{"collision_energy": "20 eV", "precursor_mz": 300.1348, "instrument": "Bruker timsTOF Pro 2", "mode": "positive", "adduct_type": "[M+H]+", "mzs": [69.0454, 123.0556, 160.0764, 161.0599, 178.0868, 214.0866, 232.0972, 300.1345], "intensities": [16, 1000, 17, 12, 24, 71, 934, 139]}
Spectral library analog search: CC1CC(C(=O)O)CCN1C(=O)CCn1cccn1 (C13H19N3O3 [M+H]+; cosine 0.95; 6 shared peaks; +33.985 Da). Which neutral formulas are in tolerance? C16H17N3O3 (+1.8 ppm), C14H19F2N3S (+2.5 ppm), C10H22ClN3O5 (+9.1 ppm); 32 CHNOPSFCl formulas within 10 ppm. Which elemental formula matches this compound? C16H17N3O3. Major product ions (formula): 232.0972 C13H14NO3+; 214.0866 C13H12NO2+; 123.0556 C6H7N2O+. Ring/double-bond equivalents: 10. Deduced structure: O=C(O)c1cccc2c1CCN(C(=O)CCn1cccn1)C2.
